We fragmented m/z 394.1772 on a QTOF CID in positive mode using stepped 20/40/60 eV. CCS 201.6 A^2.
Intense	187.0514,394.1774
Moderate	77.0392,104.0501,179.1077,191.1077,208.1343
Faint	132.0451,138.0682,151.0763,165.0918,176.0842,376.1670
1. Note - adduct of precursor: [M+H]+
2. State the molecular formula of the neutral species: C22H23N3O4
3. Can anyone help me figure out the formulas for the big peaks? 208.1343 C12H18NO2+, 191.1077 C12H15O2+, 187.0514 C10H7N2O2+, 179.1077 C11H15O2+, 77.0392 C6H5+
4. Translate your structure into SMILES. COc1cc(OC)cc(C2CCN(C(=O)c3nn(-c4ccccc4)cc3O)C2)c1
